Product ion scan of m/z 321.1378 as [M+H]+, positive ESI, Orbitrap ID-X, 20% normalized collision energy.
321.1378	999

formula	C15H20N4O2S
